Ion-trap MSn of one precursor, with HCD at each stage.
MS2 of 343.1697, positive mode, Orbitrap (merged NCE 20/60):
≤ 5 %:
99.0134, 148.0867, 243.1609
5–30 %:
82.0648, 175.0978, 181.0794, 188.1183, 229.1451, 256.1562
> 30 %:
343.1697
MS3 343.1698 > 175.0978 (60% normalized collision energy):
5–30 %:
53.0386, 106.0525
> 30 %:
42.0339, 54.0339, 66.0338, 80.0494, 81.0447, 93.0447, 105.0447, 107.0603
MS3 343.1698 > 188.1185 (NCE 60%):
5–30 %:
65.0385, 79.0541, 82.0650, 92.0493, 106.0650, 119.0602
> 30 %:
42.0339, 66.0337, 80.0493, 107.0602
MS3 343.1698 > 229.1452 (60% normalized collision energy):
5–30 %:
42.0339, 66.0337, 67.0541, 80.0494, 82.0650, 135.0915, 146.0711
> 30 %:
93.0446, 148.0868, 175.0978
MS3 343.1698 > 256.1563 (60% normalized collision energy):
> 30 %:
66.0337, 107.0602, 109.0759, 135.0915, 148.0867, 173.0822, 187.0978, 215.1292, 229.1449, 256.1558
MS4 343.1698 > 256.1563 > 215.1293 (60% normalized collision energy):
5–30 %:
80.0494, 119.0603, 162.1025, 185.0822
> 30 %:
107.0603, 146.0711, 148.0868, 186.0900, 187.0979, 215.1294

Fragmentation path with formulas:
C17H23N6S+ -(C8H12N2S)-> C9H11N4+
C17H23N6S+ -(C6H9N3S)-> C11H14N3+
C17H23N6S+ -(C4H6N2S)-> C13H17N4+
1. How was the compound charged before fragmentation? [M+H]+
2. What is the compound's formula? C17H22N6S
3. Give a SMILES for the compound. CCc1nnc(C2CCN(c3cc(C)nc4cc(C)nn34)CC2)s1
4. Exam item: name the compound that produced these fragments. 1-{2,5-dimethylpyrazolo[1,5-a]pyrimidin-7-yl}-4-(5-ethyl-1,3,4-thiadiazol-2-yl)piperidine
